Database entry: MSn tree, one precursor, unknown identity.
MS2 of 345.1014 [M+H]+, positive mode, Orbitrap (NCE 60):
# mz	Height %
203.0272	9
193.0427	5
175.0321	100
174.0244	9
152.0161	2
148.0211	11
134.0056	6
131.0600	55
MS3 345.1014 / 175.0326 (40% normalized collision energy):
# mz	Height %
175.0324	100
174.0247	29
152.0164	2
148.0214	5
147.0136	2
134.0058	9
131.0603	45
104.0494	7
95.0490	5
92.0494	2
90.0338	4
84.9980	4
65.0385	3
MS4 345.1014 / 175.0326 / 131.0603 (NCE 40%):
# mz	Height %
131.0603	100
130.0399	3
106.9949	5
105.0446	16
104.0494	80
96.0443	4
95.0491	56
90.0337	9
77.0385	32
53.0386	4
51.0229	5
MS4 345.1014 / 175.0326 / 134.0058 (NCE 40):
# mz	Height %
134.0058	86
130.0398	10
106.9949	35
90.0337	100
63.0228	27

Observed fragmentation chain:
C16H17N4O3S+, minus C7H10N2O3 gives C9H7N2S+, minus CS gives C8H7N2+
C16H17N4O3S+, minus C7H10N2O3 gives C9H7N2S+, minus C2H3N gives C7H4NS+
Formula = C16H16N4O3S
Smiles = CCN(C(=O)c1cccc(Nc2nccs2)c1)C1CC(=O)NC1=O
